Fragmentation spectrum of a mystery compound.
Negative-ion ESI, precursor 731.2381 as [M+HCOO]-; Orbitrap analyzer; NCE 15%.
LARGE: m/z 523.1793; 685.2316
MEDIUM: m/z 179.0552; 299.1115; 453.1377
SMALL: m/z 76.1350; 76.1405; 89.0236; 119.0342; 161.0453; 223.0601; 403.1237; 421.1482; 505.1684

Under [M+HCOO]-, neutral M equals 731.2381 - 44.9982 = 686.2399 Da.
Even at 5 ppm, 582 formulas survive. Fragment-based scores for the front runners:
C22H40F5N8O7PS +0.1 ppm, 60%
C26H37Cl2F5N10O2 +0.1 ppm, 60%
C35H39ClF3N4O3P -0.2 ppm, 60%
C31H38F4N4O7S +0.2 ppm, 60%
C31H42O17 -3.4 ppm, 97%
Selected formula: C31H42O17 (error -3.4 ppm, RDBE 11).
Formulas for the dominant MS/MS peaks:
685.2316 C31H41O17-, loss of formic acid from the adduct (CH2O2)
523.1793 C25H31O12-, loss of C7H12O7
453.1377 C21H25O11-, loss of C11H18O8
421.1482 C21H25O9-, loss of C11H18O10
299.1115 C14H19O7-, loss of C18H24O12
223.0601 C11H11O5-, loss of C21H32O14
179.0552 C6H11O6-, loss of C26H32O13
Structural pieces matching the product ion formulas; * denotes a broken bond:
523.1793 *OC1OC=C(C(=O)OC)C(CC(=O)OCC2OC(OCCc3ccc(O)cc3)C(O)C(O)C2O)C1=CC
453.1377 *OC=C(C(=O)OC)C(*)CC(=O)OCC1OC(OCCc2ccc(O)cc2)C(O)C(O)C1O
299.1115 *OCC1OC(OCCc2ccc(O)cc2)C(O)C(O)C1O
179.0552 *OC1OC(CO)C(O)C(O)C1O
Identification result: Nuezhenide (C31H42O17) with SMILES CC=C1C(OC2OC(CO)C(O)C(O)C2O)OC=C(C(=O)OC)C1CC(=O)OCC1OC(OCCc2ccc(O)cc2)C(O)C(O)C1O.
Natural-product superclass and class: Terpenoids / Monoterpenoids / Secoiridoid monoterpenoids
